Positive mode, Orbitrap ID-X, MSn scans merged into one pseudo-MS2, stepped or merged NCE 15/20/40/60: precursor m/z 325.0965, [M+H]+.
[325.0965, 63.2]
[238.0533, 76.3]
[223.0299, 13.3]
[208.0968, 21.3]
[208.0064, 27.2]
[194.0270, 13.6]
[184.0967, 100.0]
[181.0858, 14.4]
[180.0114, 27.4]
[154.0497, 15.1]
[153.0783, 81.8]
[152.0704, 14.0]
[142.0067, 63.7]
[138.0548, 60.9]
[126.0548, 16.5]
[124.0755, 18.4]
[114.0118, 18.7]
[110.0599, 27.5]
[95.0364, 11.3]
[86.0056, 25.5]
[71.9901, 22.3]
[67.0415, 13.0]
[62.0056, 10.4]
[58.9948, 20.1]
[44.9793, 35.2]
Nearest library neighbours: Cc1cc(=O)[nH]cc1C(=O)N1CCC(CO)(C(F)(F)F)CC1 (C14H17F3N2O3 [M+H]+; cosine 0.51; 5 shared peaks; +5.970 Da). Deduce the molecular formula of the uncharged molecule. C13H16N4O4S. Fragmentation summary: 238.0533 C11H12NO3S+; 184.0967 C9H14NO3+; 153.0783 C8H11NO2+. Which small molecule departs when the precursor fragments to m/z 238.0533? C2H5N3O. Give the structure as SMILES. COc1cc(NC(=O)CSc2cn[nH]n2)cc(OC)c1OC.
